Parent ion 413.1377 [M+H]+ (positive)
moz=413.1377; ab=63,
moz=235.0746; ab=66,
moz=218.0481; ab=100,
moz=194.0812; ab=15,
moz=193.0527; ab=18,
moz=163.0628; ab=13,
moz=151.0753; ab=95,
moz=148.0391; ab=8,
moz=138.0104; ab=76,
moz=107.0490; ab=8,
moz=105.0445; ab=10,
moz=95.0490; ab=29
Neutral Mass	412.1302
Candidate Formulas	C21H21ClN4O3 (+0.5 ppm), C11H27ClF2N6O2S2 (+2.6 ppm), C19H20N6O3S (-3.2 ppm), C19H25F5S2 (-3.3 ppm), C19H17F5N4O (-4.4 ppm); 103 CHNOPSFCl formulas within 5 ppm
Formula	C21H21ClN4O3
Smiles	COc1ccc(CC(=O)NN=Cc2c(C)nn(-c3ccccc3)c2Cl)cc1OC
Instrument	Orbitrap ID-X
Collision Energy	merged NCE 20/30/60
